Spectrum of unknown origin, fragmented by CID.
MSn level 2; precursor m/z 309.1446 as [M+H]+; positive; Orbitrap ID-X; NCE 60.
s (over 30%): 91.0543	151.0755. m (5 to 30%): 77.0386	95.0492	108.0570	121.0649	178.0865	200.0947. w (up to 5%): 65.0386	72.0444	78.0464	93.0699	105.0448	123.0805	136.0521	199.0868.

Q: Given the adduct [M+H]+, what is the neutral mass? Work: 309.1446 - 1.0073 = 308.1373 Da.
Note: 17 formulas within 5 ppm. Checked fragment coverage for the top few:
C15H20N2O5 +0.3 ppm, 98%
C13H22F2N2O2S +1.0 ppm, 90%
C9H21N6O4P +3.7 ppm, 98%
Fragment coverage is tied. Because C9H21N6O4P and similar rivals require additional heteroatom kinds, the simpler C15H20N2O5 is chosen (+0.3 ppm; RDBE 7).
Peak-by-peak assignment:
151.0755 C9H11O2+, loss of C6H10N2O3
121.0649 C8H9O+, loss of C7H12N2O4
95.0492 C6H7O+, loss of C9H14N2O4
91.0543 C7H7+, loss of C8H14N2O5; benzyl/tropylium
77.0386 C6H5+, loss of C9H16N2O5; phenyl
Explained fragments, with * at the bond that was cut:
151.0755 *Cc1cc(OC)cc(OC)c1
Annotation: O=C1NCCN(Cc2cc(OC)cc(OC)c2)C1CC(=O)O, C15H20N2O5
